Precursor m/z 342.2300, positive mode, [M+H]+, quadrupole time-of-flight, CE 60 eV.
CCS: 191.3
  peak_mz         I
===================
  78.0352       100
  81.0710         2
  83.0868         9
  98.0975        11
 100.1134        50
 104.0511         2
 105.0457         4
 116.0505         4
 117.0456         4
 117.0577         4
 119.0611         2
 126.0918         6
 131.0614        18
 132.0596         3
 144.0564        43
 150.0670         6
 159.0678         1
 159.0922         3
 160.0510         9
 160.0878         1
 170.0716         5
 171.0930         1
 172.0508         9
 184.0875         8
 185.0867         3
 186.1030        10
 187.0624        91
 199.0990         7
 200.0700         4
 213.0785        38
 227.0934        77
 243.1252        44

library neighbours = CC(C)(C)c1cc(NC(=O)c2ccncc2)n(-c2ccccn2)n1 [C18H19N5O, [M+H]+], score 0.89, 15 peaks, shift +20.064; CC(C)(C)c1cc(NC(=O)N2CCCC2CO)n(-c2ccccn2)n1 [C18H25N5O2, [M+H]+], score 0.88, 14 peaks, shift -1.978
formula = C19H27N5O
fragments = 227.0934 C12H11N4O+; 187.0624 C9H7N4O+; 78.0352 C5H4N+
smiles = CC1CCCCN1C(=O)Nc1cc(C(C)(C)C)nn1-c1ccccn1
name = N-[3-tert-butyl-1-(pyridin-2-yl)-1H-pyrazol-5-yl]-2-methylpiperidine-1-carboxamide
